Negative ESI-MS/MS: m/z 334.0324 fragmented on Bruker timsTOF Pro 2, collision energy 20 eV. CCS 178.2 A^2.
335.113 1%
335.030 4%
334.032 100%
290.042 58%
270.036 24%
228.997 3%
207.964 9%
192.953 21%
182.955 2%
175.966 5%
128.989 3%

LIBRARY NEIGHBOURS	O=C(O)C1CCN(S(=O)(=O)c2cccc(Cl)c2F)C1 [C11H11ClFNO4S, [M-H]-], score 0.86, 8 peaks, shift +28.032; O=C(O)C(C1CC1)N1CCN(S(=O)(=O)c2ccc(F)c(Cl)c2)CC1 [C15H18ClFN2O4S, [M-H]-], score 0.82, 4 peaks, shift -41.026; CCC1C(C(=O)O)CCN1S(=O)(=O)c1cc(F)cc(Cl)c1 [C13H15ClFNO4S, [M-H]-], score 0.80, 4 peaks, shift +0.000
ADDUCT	[M-H]-
CANDIDATE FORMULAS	C8H12F3N3O6S (-0.6 ppm), C13H15ClFNO4S (+0.7 ppm), C19H7F2NO3 (+0.8 ppm), C13H18ClNO3S2 (-5.9 ppm), C8H9F4N3O7 (+6.0 ppm); 96 CHNOPSFCl formulas within 10 ppm
FORMULA	C13H15ClFNO4S
SMILES	CC1CC(C(=O)O)CCN1S(=O)(=O)c1cccc(Cl)c1F
NAME	rac-(2R,4R)-1-(3-chloro-2-fluorobenzenesulfonyl)-2-methylpiperidine-4-carboxylic acid
